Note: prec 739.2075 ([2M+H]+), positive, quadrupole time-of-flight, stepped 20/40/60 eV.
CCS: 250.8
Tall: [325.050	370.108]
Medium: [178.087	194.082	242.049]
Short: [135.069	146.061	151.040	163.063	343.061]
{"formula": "C15H19N3O6S", "rdbe": "8", "groups": "amide; imide; methoxy; sulfonamide; benzene ring", "name": "2-methoxy-N,N-dimethyl-5-[(1-methyl-2,5-dioxopyrrolidin-3-yl)sulfamoyl]benzamide", "smiles": "COc1ccc(S(=O)(=O)NC2CC(=O)N(C)C2=O)cc1C(=O)N(C)C"}
